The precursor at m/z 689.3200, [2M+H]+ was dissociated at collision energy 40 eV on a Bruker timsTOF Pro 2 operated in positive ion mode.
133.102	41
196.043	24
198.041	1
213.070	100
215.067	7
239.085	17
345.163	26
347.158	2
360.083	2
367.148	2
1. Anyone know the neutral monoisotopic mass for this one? 344.1558
2. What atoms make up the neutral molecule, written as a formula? C19H24N2O2S
3. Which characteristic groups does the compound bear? urea; benzene ring
4. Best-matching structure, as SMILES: Cc1cccc(C(C)NC(=O)NCc2ccc(S(C)=O)cc2)c1C
